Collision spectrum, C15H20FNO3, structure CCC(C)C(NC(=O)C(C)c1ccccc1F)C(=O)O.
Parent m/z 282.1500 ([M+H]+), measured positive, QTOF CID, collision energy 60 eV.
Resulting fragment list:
BIG PEAKS, over 30%: [103.0547 [C8H7+],77.0395]
MID-SIZE PEAKS, 5 to 30%: [123.0610 [C8H8F+]]
SMALL PEAKS, up to 5%: [86.0970 [C5H12N+],97.0456 [C6H6F+],101.0391 [C8H5+],102.0467 [C8H6+],95.0293 [C6H4F+],121.0449 [C8H6F+]]
